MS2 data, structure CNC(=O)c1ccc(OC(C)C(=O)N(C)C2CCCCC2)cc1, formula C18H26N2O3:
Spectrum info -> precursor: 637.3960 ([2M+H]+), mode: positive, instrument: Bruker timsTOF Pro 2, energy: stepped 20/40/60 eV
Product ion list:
above 30% of base peak: 319.202 [C18H27N2O3+]
5-30%: 112.112 [C7H14N+] 152.071 [C8H10NO2+] 178.086 [C10H12NO2+] 237.123 [C12H17N2O3+]
below 5%: 140.143 [C9H18N+]
Ion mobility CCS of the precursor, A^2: 248.5
